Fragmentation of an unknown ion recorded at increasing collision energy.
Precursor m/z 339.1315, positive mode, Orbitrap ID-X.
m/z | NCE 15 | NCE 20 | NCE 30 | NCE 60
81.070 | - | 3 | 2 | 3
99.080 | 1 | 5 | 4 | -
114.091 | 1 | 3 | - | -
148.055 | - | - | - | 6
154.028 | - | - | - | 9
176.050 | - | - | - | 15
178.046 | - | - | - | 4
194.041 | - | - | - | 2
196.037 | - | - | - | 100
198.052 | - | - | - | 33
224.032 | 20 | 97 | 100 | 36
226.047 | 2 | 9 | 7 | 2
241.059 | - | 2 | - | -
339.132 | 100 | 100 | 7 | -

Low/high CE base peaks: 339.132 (C17H18F3N2O2+) / 196.037 (C10H5F3N+).
State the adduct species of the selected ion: [M+H]+. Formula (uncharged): C17H17F3N2O2. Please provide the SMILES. O=C(NCC1CCCOC1)c1cnc2ccccc2c1C(F)(F)F.
